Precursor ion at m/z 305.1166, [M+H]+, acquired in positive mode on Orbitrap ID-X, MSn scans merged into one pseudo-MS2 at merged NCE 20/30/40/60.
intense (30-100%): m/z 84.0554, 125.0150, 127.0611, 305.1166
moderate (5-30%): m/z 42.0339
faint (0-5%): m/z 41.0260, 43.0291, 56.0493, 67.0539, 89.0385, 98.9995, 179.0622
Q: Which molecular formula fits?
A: C15H17ClN4O
Q: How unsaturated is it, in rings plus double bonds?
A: 9
Q: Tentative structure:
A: Cn1nncc1C(=O)NC(c1ccc(Cl)cc1)C1CCC1
